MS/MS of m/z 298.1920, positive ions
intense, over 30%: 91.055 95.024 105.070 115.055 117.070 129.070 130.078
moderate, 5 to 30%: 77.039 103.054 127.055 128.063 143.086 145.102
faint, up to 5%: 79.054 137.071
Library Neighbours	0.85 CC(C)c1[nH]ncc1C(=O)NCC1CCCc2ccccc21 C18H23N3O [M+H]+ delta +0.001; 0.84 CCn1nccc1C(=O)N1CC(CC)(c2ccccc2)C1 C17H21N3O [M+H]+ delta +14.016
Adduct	[M+H]+
Neutral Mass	297.1841
Formula	C18H23N3O
Rdbe	9
Groups	amide, benzene ring, pyrazole
Smiles	CC(C)n1cc(C(=O)NCC2CCCc3ccccc32)cn1
Instrument	Bruker timsTOF Pro 2
Collision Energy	60 eV
Ccs	174.0
